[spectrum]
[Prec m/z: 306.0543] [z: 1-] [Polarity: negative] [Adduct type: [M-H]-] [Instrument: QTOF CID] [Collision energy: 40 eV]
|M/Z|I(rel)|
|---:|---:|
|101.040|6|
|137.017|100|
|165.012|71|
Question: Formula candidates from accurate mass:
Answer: C15H14ClNO4 (+1.4 ppm), C9H15ClN5O3P (+4.8 ppm), C10H14ClF4NO3 (+5.7 ppm), C16H12F3NS (-8.7 ppm), C13H13ClF3NO2 (+9.4 ppm); 64 CHNOPSFCl formulas within 10 ppm
Question: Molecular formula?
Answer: C15H14ClNO4
Question: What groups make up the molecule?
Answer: carboxylic acid; amide; benzene ring; pyrrolidine; furan; aryl chloride
Question: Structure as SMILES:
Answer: Cc1c(C(=O)N2CCC(C(=O)O)C2)oc2c(Cl)cccc12
